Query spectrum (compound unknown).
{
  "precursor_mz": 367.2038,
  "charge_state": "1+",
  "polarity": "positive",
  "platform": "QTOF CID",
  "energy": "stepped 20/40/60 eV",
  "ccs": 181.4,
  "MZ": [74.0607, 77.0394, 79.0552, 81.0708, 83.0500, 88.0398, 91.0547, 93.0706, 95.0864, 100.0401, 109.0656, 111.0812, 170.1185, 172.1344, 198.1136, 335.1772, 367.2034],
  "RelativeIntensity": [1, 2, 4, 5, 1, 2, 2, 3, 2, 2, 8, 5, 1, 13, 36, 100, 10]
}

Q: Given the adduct [M+H]+, what is the neutral mass? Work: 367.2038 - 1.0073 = 366.1965 Da.
Elemental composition C19H27FN2O4 (+2.8 ppm, RDBE 7), picked from 49 formulas within 10 ppm.
Reading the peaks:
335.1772 C18H24FN2O3+, loss of methanol (CH4O)
172.1344 C9H18NO2+, loss of C10H10FNO2
111.0812 C7H11O+, loss of C12H17FN2O3
81.0708 C6H9+, loss of C13H19FN2O4
Proposed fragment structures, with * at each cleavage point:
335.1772 *C(CNC(=O)N1CCOCC2(CCOCC2)C1)c1ccc(F)cc1
172.1344 *N1CCOCC2(CCOCC2)C1
111.0812 *CC1(C*)CCOCC1
ID: COC(CNC(=O)N1CCOCC2(CCOCC2)C1)c1ccc(F)cc1  FORMULA: C19H27FN2O4
